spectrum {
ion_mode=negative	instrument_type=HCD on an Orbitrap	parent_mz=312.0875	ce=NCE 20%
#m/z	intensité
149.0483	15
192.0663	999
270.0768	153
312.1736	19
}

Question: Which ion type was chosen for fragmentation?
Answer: [M-H]-
Question: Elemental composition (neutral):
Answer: C17H15NO5
Question: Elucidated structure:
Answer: O1c2ccccc2C(=O)OC1(C)Oc1ccc(NC(C)=O)cc1
Question: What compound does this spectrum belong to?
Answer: Parcetasal
